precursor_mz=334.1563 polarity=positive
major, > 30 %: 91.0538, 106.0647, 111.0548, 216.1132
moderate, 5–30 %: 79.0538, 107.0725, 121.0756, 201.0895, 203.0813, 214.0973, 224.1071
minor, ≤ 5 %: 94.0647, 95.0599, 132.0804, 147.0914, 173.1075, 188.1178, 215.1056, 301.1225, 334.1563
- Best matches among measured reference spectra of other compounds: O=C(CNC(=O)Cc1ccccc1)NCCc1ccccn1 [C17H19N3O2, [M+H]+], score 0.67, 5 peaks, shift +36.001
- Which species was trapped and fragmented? [M+H]+
- Neutral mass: 333.1477
- So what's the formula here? C20H19N3O2
- Precursor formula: C20H20N3O2+
- What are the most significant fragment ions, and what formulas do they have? 224.1071 C15H14NO+; 216.1132 C12H14N3O+; 201.0895 C11H11N3O+; 111.0548 C5H7N2O+; 107.0725 C7H9N+; 106.0647 C7H8N+; 91.0538 C7H7+; 79.0538 C6H7+
- SMILES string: Cc1ccc(Oc2ccc(N(C)C(=O)Cc3ccccc3)cc2)nn1
- Instrument: Orbitrap ID-X
- CE: 45% (normalized)
